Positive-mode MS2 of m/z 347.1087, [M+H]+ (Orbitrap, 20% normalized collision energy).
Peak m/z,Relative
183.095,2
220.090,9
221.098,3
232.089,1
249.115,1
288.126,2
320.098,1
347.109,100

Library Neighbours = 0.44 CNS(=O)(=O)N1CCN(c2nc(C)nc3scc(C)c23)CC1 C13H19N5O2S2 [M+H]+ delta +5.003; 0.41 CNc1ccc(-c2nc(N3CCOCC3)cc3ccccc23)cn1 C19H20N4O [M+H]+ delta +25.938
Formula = C17H19ClN4S
Precursor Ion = C17H20ClN4S+
Fragments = 220.090 C11H14N3S+
Rdbe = 10
Smiles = CC1CCC2(CC1)C(Nc1cccc(Cl)c1)=NC(=S)N2CC#N
Name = {4-[(3-chlorophenyl)imino]-8-methyl-2-thioxo-1,3-diazaspiro[4.5]dec-1-yl}acetonitrile
